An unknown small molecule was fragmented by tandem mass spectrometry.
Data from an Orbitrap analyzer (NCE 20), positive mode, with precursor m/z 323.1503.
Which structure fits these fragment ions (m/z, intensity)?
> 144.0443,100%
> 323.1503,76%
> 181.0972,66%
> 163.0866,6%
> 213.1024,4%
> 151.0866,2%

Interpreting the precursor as [M+H]+ gives M = 323.1503 - 1.0073, i.e. 322.1430 Da.
Candidate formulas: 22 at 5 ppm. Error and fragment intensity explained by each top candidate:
C18H18N4O2 +0.1 ppm, 100%
C15H19FN4O3 -3.4 ppm, 100%
C11H15FN10O +4.9 ppm, 63%
C16H23N2O3P -5.0 ppm, 100%
Fragment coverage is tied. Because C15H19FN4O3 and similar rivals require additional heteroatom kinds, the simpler C18H18N4O2 is chosen (+0.1 ppm; RDBE 12).
Sub-formulas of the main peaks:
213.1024 C13H13N2O+, loss of C5H6N2O
163.0866 C9H11N2O+, loss of C9H8N2O
144.0443 C9H6NO+, loss of C9H13N3O
Structural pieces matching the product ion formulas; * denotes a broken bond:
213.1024 *CC1CN(C(=O)c2ccc3cc[nH]c3c2)C1
163.0866 *CC(C*)Cn1nc(C)ccc1=O
144.0443 *C(=O)c1ccc2cc[nH]c2c1
The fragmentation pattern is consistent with Cc1ccc(=O)n(CC2CN(C(=O)c3ccc4cc[nH]c4c3)C2)n1, formula C18H18N4O2.
